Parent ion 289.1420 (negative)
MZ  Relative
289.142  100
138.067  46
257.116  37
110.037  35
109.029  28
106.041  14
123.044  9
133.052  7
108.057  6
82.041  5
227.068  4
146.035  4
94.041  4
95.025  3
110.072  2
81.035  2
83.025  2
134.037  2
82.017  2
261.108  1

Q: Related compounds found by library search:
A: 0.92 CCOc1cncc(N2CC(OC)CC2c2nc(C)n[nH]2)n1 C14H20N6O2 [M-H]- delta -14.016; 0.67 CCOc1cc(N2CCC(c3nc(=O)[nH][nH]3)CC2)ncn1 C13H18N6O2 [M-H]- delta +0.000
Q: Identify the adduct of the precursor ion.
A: [M-H]-
Q: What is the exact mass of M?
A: 290.1491
Q: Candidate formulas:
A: C13H18N6O2 (+0.5 ppm), C10H19FN6O3 (-3.4 ppm), C15H27ClOS (+7.5 ppm), C13H23FN2O2S (+9.8 ppm); 23 CHNOPSFCl formulas within 10 ppm
Q: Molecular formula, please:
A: C13H18N6O2
Q: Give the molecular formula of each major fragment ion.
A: 257.116 C12H13N6O-; 138.067 C6H8N3O-; 133.052 C6H5N4-; 110.037 C4H4N3O-; 106.041 C5H4N3-
Q: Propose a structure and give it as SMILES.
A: CCOc1cncc(N2CC(OC)CC2c2ncn[nH]2)n1
Q: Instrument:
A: Bruker timsTOF Pro 2
Q: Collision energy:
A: stepped 20/40/60 eV
Q: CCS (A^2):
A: 171.7
